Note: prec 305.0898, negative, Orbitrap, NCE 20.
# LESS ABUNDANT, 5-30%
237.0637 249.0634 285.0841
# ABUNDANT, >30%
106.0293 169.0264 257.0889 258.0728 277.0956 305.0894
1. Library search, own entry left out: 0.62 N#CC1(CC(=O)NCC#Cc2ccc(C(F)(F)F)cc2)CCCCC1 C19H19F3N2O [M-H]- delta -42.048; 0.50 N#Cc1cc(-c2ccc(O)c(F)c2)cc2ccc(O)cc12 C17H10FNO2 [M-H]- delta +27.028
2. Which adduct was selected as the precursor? [M-H]-
3. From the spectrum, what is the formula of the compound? C16H13F3N2O
4. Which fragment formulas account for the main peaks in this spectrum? 258.0728 C15H10F2NO-; 257.0889 C15H11F2N2-; 106.0293 C6H4NO-
5. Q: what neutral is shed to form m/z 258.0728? CH2FN
6. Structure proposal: N#CC1(CC(=O)NCC#Cc2ccc(C(F)(F)F)cc2)CC1
